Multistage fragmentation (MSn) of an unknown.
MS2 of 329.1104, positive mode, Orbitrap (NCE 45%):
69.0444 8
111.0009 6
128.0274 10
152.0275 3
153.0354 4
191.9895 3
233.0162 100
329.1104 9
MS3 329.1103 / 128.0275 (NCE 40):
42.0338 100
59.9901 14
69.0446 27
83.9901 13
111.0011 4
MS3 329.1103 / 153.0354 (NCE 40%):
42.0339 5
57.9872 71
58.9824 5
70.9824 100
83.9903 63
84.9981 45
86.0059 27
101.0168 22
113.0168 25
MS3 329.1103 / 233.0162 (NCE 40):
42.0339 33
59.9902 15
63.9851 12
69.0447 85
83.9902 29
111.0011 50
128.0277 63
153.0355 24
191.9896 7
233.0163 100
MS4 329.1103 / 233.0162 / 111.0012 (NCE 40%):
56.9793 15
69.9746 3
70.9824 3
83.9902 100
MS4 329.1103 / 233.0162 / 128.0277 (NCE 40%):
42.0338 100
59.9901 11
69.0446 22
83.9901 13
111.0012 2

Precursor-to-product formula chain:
C13H21N4O2S2+, minus C7H14NO2S gives C6H7N3S+
C13H21N4O2S2+, minus C7H12 gives C6H9N4O2S2+
Precursor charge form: [M+H]+
Which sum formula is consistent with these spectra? C13H20N4O2S2
Molecular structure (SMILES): c12nc(C)c(S(=O)(=O)NC3CCCCCC3)n1nc(C)s2
